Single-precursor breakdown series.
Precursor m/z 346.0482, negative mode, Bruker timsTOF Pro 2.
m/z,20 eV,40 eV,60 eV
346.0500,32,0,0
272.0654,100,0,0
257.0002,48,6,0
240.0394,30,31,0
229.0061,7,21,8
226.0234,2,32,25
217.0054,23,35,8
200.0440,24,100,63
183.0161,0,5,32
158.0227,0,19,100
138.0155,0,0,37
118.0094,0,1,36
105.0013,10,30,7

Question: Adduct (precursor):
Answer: [M-H]-
Question: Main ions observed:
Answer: 257.0002 C10H4F3N2OS-, 217.0054 C8H4F3N2S-, 183.0161 C8H2F3N2-, 158.0227 C7H3F3N-, 138.0155 C7H2F2N-
Question: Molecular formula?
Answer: C13H12F3N3O3S
Question: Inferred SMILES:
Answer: CCOC(=O)NC(=O)CSc1nc(C)cc(C(F)(F)F)c1C#N
